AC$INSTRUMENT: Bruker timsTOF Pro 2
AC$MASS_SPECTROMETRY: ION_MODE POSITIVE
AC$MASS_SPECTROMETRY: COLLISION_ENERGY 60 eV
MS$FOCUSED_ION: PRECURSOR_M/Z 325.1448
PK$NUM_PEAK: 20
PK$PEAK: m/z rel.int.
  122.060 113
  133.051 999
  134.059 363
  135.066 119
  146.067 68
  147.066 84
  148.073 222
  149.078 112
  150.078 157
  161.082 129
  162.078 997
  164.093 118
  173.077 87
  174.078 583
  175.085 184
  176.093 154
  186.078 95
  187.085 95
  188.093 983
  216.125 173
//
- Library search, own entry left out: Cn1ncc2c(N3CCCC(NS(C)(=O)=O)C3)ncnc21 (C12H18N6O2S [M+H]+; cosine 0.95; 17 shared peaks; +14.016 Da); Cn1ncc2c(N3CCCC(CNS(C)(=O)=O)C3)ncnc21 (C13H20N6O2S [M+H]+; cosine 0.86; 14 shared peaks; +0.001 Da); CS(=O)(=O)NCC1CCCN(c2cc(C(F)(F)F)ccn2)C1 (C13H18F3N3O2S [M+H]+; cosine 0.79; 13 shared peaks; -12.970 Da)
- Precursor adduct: [M+H]+
- Which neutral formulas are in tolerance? C13H20N6O2S (+2.1 ppm), C18H22F2OS (+4.9 ppm), C10H22Cl2N8 (+9.5 ppm); 49 CHNOPSFCl formulas within 10 ppm
- Which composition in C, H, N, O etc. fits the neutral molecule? C13H20N6O2S
- Exercise: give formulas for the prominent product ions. 216.125 C11H14N5+, 188.093 C9H10N5+, 176.093 C8H10N5+, 174.078 C8H8N5+, 162.078 C7H8N5+, 161.082 C8H9N4+, 150.078 C6H8N5+, 133.051 C6H5N4+
- 2D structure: CCS(=O)(=O)NC1CCCN(c2ncnc3c2cnn3C)C1
